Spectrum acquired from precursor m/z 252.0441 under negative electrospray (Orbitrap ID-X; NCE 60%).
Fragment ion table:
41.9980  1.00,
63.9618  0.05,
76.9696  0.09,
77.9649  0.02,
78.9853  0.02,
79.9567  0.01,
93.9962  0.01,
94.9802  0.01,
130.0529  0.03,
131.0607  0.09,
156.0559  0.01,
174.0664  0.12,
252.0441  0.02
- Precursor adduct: [M-H]-
- Empirical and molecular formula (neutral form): C10H11N3O3S
- What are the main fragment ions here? 174.0664 C9H8N3O-; 131.0607 C8H7N2-; 41.9980 CNO-
- Which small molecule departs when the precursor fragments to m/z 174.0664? CH2O2S
- List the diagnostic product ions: 41.9980 = cyanate
- Functional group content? amide; sulfonamide; benzene ring; pyrazole
- Propose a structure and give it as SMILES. Cc1[nH]nc2ccc(C(=O)NS(C)(=O)=O)cc12
